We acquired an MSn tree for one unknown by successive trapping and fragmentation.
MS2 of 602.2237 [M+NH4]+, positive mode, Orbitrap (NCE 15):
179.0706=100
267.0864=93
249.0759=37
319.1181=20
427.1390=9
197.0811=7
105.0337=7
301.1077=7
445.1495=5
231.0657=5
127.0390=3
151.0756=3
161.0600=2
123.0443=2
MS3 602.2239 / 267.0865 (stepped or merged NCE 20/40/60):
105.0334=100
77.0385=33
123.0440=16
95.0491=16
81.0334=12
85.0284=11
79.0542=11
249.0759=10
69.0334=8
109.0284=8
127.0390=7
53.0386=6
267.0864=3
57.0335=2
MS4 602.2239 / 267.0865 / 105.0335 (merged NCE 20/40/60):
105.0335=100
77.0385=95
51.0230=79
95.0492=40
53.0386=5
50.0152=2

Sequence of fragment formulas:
C30H36NO12+, minus C17H21NO6 gives C13H15O6+, minus C6H10O5 gives C7H5O+
{"formula": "C30H32O12", "class": "Prenol lipids / Terpene glycosides", "smiles": "CC12CC3(O)OC(O1)C1(COC(=O)c4ccccc4)C3CC21OC1OC(COC(=O)c2ccccc2)C(O)C(O)C1O", "name": "Benzoylpaeoniflorin"}
